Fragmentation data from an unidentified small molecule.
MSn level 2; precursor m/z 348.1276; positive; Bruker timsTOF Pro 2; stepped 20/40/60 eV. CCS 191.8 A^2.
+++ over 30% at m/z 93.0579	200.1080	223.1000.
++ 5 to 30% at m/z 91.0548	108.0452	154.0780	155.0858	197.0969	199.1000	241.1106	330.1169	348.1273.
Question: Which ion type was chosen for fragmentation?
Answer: [M+H]+
Question: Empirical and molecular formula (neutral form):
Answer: C18H21NO4S
Question: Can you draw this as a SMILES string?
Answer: CCCS(=O)(=O)CC(=O)Nc1ccc(Oc2cccc(C)c2)cc1
Question: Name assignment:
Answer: N-[4-(3-methylphenoxy)phenyl]-2-(propane-1-sulfonyl)acetamide
